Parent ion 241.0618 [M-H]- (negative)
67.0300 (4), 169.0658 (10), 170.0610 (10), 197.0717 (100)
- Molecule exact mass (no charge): 242.0691
- Candidate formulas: C13H10N2O3 (-0.3 ppm), C6H16ClN4O2P (-3.6 ppm), C7H16Cl2N4O (-4.3 ppm), C10H11FN2O4 (-5.0 ppm); 11 CHNOPSFCl formulas within 5 ppm
- Formula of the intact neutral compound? C13H10N2O3
- Fragment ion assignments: 197.0717 C12H9N2O-; 67.0300 C3H3N2-
- Proposed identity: 3-(1H-pyrazol-1-ylmethyl)-1-benzofuran-2-carboxylic acid
- Inferred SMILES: O=C(O)c1oc2ccccc2c1Cn1cccn1
- MS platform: Orbitrap ID-X
- Which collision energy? NCE 20%
